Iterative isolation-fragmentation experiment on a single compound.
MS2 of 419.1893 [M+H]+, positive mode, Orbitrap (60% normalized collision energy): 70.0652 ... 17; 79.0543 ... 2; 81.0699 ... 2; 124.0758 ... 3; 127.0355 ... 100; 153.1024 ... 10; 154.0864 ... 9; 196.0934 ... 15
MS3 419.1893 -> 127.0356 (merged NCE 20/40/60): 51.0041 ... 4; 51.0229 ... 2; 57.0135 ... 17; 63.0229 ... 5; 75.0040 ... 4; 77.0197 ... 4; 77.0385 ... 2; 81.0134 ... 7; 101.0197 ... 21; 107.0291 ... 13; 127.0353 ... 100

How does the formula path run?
C21H25F2N4O3+ -(C14H20N4O3)-> C7H5F2+
FORMULA	C21H24F2N4O3
SMILES	O=C(NCc1noc2c1CCCC2)NC1CCCN(Cc2ccc(F)cc2F)C1=O
